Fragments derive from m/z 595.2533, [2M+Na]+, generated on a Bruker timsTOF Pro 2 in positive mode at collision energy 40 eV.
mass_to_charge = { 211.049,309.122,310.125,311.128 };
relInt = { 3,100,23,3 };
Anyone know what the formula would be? C16H18N2O3
Structure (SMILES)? CC(CO)(NC(=O)c1ocnc1-c1ccccc1)C1CC1
